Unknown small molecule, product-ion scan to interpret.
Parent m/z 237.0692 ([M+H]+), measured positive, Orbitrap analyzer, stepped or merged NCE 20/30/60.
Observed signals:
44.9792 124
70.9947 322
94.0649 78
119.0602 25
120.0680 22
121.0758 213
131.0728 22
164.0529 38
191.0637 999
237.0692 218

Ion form [M+H]+; neutral M computed as 237.0692 - 1.0073 = 236.0619.
Even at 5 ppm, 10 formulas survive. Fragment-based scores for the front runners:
C11H12N2O2S -0.1 ppm, 100%
C5H11F3N2O5 -0.3 ppm, 54%
C8H13FN2O3S -4.9 ppm, 41%
The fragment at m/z 94.0649 argues against C5H11F3N2O5, since only C11H12N2O2S gives a fit, namely C6H8N+.
Given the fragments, C11H12N2O2S is the most plausible formula (-0.1 ppm; RDBE 7).
MS2 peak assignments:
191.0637 C10H11N2S+, loss of formic acid (or H2O + CO) (CH2O2)
94.0649 C6H8N+, loss of C5H5NO2S
The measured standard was 2-[2-(2,5-dimethyl-1H-pyrrol-1-yl)-1,3-thiazol-4-yl]acetic acid (C11H12N2O2S), SMILES Cc1ccc(C)n1-c1nc(CC(=O)O)cs1.
